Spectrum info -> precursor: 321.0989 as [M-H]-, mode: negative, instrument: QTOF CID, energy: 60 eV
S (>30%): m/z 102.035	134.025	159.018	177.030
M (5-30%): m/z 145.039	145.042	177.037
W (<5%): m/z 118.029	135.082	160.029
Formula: C17H14N4O3
Smiles: c1cc(NC(=O)c2cnc3ccccc3n2)c(OC)cc1C(N)=O
